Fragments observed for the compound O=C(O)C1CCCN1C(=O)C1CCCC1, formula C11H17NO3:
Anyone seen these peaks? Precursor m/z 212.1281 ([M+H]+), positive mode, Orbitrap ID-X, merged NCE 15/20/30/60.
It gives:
30-100%: [116.070 69.070 70.065 212.128]
5-30%: [97.064 41.038 166.122]
